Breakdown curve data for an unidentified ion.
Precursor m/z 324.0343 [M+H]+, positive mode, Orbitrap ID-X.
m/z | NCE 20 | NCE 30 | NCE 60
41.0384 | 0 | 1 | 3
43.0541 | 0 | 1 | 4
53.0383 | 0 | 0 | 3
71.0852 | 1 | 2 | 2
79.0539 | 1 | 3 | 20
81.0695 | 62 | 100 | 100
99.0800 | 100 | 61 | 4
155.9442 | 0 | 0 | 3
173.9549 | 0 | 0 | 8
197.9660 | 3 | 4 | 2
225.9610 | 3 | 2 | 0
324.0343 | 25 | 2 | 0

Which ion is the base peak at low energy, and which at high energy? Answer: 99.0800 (C6H11O+) and 81.0695 (C6H9+), respectively.
Give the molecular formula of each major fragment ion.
99.0800 C6H11O+; 81.0695 C6H9+; 79.0539 C6H7+
Which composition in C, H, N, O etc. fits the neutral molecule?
C13H14BrN3O2
Enter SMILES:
CC1(C)CCC(c2nc(-c3ccc(Br)cn3)no2)O1
